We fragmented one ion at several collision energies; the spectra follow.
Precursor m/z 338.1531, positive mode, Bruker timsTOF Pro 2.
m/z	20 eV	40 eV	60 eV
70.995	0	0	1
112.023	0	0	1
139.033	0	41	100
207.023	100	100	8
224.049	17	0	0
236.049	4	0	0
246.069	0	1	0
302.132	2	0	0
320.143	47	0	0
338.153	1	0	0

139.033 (C6H7N2S+) becomes the base peak at high energy, while 207.023 (C9H7N2O2S+) holds that role at low energy.
What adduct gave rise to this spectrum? [M+H]+. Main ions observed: 320.143 C16H22N3O2S+; 224.049 C9H10N3O2S+; 207.023 C9H7N2O2S+; 139.033 C6H7N2S+. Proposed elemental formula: C16H23N3O3S. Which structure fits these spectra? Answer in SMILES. CCC(C)C(C)(O)CNC(=O)c1cnc2sc(C)c(C)n2c1=O.
